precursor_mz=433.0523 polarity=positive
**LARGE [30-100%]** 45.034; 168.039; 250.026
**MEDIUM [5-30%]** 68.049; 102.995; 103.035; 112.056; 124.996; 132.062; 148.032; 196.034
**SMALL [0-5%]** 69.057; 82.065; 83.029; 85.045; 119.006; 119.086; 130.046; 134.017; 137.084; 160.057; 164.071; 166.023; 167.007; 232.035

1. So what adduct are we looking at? [M+H]+
2. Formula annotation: C14H14ClF5N4O2S
3. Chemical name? Padsevonil
4. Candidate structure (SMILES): COCc1nn2c(CN3CC(CC(F)(F)Cl)CC3=O)c(C(F)(F)F)nc2s1
5. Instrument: Orbitrap ID-X
6. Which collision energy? NCE 60%
